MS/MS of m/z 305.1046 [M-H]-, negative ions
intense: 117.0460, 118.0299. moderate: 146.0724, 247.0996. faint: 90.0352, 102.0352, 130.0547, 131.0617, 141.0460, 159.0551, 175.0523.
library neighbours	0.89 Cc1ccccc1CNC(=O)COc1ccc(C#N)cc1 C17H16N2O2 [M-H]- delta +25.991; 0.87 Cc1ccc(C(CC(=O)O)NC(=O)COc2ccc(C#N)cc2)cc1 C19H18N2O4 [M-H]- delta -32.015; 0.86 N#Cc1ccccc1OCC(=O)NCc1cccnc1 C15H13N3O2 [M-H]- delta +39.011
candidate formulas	C9H16ClFN8O (-0.3 ppm), C17H14N4O2 (+0.7 ppm), C11H19ClF4N2O (-1.1 ppm), C15H13F3N4 (+8.6 ppm); 46 CHNOPSFCl formulas within 10 ppm
formula	C17H14N4O2
fragments	146.0724 C8H8N3-, 131.0617 C8H7N2-, 118.0299 C7H4NO-, 117.0460 C7H5N2-, 90.0352 C6H4N-
smiles	N#Cc1ccc(OCC(=O)NCc2nc3ccccc3[nH]2)cc1
name	N-[(1H-1,3-benzodiazol-2-yl)methyl]-2-(4-cyanophenoxy)acetamide
instrument	Bruker timsTOF Pro 2
collision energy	40 eV
ccs	174.4
